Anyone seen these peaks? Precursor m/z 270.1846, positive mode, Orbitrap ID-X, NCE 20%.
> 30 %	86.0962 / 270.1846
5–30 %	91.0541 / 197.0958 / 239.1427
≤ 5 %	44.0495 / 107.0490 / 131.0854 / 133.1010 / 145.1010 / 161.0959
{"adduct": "[M+H]+", "neutral_losses": "CH5N (methylamine) to 239.1427", "formula": "C18H23NO", "smiles": "CNCCCCOc1ccccc1Cc1ccccc1", "name": "Bifemelane"}
